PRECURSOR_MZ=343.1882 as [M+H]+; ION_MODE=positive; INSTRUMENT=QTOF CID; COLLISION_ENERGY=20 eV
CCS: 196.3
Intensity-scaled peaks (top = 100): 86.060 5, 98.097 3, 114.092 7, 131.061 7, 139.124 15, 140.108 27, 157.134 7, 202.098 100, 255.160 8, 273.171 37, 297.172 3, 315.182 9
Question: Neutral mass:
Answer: 342.1804
Question: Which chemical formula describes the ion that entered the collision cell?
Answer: C17H23N6O2+
Question: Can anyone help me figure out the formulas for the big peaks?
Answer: 157.134 C8H17N2O+; 140.108 C8H14NO+; 139.124 C8H15N2+; 131.061 C8H7N2+; 114.092 C6H12NO+
Question: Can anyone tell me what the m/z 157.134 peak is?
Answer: C8H17N2O+
Question: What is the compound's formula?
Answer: C17H22N6O2
Question: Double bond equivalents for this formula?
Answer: 10
Question: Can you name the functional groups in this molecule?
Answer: amide; benzene ring; piperazine
Question: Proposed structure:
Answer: CC(=O)N1CCN(C(=O)Cc2ccc(-n3cnnn3)cc2)C(C)(C)C1
